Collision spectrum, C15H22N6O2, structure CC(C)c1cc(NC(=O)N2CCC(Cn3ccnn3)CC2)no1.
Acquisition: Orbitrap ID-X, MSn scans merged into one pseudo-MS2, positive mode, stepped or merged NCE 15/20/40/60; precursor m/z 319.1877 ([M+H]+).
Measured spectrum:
319.1878 4 C15H23N6O2+
193.1085 10 C9H13N4O+
167.1292 41 C8H15N4+
165.1022 11
153.0658 18 C7H9N2O2+
98.0963 100 C6H12N+
97.0395 15 C4H5N2O+
81.0698 4 C6H9+
70.0650 4 C4H8N+
69.9922 3
69.0698 4 C5H9+
44.0495 5 C2H6N+
